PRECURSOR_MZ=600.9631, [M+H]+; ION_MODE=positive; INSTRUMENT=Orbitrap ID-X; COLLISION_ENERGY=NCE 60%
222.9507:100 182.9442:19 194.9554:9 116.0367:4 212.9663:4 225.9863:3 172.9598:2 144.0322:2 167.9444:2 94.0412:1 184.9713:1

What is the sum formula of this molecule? C25H19Br2ClN4O2. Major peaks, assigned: 222.9507 C8H4BrN2O+, 194.9554 C7H4BrN2+, 182.9442 C7H4BrO+, 116.0367 C7H4N2+. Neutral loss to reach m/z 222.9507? C17H16BrClN2O. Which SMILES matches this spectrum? O=C(c1cnn2cc(Br)ccc12)N1CCN(C(=O)c2ccc(Br)cc2)C(c2ccc(Cl)cc2)C1. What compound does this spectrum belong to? eIF4A3-IN-2.
